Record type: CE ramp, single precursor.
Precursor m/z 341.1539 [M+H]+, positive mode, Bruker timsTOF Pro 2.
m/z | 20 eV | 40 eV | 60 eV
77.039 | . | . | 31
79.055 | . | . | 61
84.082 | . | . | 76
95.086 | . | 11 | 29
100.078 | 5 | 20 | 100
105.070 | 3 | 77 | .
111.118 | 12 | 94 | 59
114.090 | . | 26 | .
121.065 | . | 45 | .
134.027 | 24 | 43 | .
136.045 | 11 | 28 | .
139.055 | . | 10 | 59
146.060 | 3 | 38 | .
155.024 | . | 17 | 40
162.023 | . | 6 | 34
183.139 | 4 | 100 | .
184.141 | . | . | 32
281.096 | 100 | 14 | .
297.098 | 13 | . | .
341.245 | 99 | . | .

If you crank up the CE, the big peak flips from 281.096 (C13H17N2O3S+) to 100.078 (C5H10NO+).
{"formula": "C16H24N2O4S", "smiles": "C1CN(C(=O)NCc2cccc(COC(C)C)c2)CCS1(=O)=O", "name": "1,1-dioxo-N-({3-[(propan-2-yloxy)methyl]phenyl}methyl)-1lambda6-thiomorpholine-4-carboxamide"}
